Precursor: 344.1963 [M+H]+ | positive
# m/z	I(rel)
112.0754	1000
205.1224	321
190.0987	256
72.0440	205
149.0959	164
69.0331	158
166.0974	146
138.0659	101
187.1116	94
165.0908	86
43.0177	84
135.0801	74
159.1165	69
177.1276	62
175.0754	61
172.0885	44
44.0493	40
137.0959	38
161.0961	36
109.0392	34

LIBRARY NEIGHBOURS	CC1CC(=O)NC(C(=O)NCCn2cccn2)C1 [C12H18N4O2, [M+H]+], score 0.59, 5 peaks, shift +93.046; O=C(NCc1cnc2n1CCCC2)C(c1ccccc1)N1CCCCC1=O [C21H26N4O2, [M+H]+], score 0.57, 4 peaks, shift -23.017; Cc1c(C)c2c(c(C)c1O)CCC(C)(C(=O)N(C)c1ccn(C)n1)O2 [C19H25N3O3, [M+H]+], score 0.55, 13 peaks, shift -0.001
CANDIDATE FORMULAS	C14H26ClN7O (+0.8 ppm), C19H25N3O3 (-1.7 ppm), C10H27FN7O3P (-2.0 ppm), C12H22FN9O2 (+2.8 ppm), C14H28F3N3OS (-4.4 ppm); 20 CHNOPSFCl formulas within 5 ppm
FORMULA	C19H25N3O3
FRAGMENTS	205.1224 C13H17O2+, 112.0754 C6H10NO+, 72.0440 C3H6NO+
SMILES	Cc1c(C)c2c(c(C)c1O)CCC(C)(C(=O)NCCn1cccn1)O2
INSTRUMENT	Orbitrap ID-X
COLLISION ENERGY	NCE 60
